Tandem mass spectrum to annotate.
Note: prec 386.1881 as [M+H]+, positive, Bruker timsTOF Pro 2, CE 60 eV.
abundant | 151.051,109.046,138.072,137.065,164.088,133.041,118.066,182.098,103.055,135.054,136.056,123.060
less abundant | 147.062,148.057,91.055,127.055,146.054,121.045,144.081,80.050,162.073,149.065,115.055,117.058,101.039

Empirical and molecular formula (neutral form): C21H24FN3O3. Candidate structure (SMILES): c1(CNC(=O)N2CCOC(c3ccccc3F)C2)ccnc(OCC2CC2)c1. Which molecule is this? N-{[2-(cyclopropylmethoxy)pyridin-4-yl]methyl}-2-(2-fluorophenyl)morpholine-4-carboxamide.
